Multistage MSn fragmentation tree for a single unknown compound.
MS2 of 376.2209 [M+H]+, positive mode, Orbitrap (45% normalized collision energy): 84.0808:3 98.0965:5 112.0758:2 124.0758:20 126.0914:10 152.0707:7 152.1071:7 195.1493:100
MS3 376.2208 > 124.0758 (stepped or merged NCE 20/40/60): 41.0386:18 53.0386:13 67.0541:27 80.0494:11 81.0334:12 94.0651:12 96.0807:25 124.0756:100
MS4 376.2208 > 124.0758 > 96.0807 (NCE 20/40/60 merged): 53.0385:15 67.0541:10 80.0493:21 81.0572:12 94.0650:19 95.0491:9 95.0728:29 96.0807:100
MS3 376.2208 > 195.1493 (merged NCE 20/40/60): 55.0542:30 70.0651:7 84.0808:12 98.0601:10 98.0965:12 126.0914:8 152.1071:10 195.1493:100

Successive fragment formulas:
C18H29F3N3O2+ -(C11H19F3N2O)-> C7H10NO+ -(CO)-> C6H10N+
C18H29F3N3O2+ -(C7H10F3NO)-> C11H19N2O+
1. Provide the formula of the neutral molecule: C18H28F3N3O2
2. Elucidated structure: O=C(NCC1CC1)C1CCCN(CC(=O)N2CCCC(C(F)(F)F)C2)C1
